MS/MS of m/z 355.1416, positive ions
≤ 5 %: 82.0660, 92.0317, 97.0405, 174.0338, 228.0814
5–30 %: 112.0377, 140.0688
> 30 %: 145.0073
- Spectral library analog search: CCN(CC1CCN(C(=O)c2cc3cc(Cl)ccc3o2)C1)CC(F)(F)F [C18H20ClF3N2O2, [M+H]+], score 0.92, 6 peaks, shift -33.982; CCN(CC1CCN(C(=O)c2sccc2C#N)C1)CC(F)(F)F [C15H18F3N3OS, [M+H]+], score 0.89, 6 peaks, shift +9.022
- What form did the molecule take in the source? [M+H]+
- Theoretical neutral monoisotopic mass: 354.1337
- Formulas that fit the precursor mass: C13H21F3N4O2S (+1.7 ppm), C13H24F2N4OS2 (-4.6 ppm), C23H18N2O2 (-7.1 ppm); 79 CHNOPSFCl formulas within 10 ppm
- Determine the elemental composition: C13H21F3N4O2S
- Write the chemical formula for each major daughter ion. 145.0073 C4H5N2O2S+, 140.0688 C5H9F3N+, 112.0377 C3H5F3N+
- Substructure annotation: tertiary amine, sulfonamide, pyrrolidine, pyrazole, trifluoromethyl
- Can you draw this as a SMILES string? Cn1cc(S(=O)(=O)N2CCC(CN(CC)CC(F)(F)F)C2)cn1
- MS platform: Bruker timsTOF Pro 2
- Collision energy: 40 eV
- CCS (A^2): 173.0
